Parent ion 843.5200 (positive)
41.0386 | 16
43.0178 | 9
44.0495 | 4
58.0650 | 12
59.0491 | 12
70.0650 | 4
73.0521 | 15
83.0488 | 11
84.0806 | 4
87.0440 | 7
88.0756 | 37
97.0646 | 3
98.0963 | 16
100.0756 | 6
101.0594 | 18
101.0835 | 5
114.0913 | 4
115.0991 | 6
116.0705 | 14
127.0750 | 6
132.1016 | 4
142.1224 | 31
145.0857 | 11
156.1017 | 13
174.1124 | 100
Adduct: [M+H]+
Formula: C43H74N2O14
Precursor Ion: C43H75N2O14+
Groups: lactone; aldehyde; alcohol; methoxy; tertiary amine; glycoside
Smiles: COC1C(O)CC(=O)OC(C)CC=CC=CC(OC2CCC(N(C)C)C(C)O2)C(C)CC(CC=O)C1OC1OC(C)C(OC2CC(C)(O)C(O)C(C)O2)C(N(C)C)C1O
Name: Spiramycin
Main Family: Streptomycetaceae
Instrument: Orbitrap ID-X, MSn scans merged into one pseudo-MS2
Collision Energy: merged NCE 20/30/40/60
